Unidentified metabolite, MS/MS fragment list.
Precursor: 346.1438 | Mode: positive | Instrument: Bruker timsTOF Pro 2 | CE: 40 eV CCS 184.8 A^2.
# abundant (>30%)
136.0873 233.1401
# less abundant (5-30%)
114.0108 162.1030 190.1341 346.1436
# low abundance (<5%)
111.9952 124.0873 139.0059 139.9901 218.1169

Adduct [M+H]+ -> M = 346.1438 - 1.0073 = 345.1365 Da
Formula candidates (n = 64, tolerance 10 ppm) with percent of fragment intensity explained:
C12H17F2N7O3 +1.2 ppm, 100%
C15H19N7OS -1.9 ppm, 100%
C17H20ClN5O +2.6 ppm, 100%
The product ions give C17H20ClN5O and C12H17F2N7O3 the same support; formula: C17H20ClN5O (+2.6 ppm, RDBE 10).
Subformula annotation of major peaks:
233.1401 C12H17N4O+, loss of C5H4ClN
190.1341 C11H16N3+, loss of C6H5ClN2O
162.1030 C9H12N3+, loss of C8H9ClN2O
136.0873 C7H10N3+, loss of C10H11ClN2O
114.0108 C5H5ClN+, loss of C12H16N4O
Fragments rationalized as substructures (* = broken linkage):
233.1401 *C(=O)NC1CCN(c2cc(CC)ncn2)CC1
190.1341 *C1CCN(c2cc(CC)ncn2)CC1
114.0108 *c1ncccc1Cl
In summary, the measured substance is CCc1cc(N2CCC(NC(=O)c3ncccc3Cl)CC2)ncn1, of composition C17H20ClN5O.
